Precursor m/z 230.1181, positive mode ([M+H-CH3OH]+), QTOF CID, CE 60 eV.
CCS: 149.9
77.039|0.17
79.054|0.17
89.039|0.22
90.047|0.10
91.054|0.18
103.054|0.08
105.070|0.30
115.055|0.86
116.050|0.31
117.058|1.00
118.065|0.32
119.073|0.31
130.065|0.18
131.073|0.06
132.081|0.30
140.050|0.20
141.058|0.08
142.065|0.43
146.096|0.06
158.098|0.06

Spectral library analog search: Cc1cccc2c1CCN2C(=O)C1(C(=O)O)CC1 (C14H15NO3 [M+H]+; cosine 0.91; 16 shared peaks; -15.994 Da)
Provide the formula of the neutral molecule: C15H19NO3
What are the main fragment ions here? 142.065 C10H8N+, 132.081 C9H10N+, 119.073 C8H9N+, 117.058 C8H7N+, 116.050 C8H6N+, 115.055 C9H7+, 105.070 C8H9+, 89.039 C7H5+
Give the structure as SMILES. COC(=O)CCCC(=O)N1CCc2cc(C)ccc21
Known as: methyl 5-(5-methyl-2,3-dihydro-1H-indol-1-yl)-5-oxopentanoate
